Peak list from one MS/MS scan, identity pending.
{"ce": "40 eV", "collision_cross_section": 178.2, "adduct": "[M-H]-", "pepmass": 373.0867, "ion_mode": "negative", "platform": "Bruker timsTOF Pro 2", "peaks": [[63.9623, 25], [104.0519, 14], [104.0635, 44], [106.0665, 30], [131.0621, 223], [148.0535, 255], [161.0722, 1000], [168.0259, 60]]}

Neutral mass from [M-H]-: 373.0867 + 1.0073 = 374.0940 Da.
Elemental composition C18H18N2O5S (+0.9 ppm, RDBE 11), picked from 148 formulas within 10 ppm.
Top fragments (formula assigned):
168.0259 C8H8O2S-, loss of C10H9N2O3
161.0722 C9H9N2O-, loss of C9H8O4S
148.0535 C9H8O2-, loss of C9H9N2O3S
131.0621 C8H7N2-, loss of C10H10O5S
104.0635 C8H8-, loss of C10H9N2O5S
Parts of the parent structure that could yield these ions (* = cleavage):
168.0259 *c1cc(C)c(C)c(S(*)(=O)=O)c1
161.0722 *N1CC(=O)N(C)c2ccccc21
148.0535 *c1cc(C(=O)O)cc(C)c1C
104.0635 *c1cc(*)c(C)c(C)c1
All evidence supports C18H18N2O5S with the connectivity Cc1cc(C(=O)O)cc(S(=O)(=O)N2CC(=O)N(C)c3ccccc32)c1C.
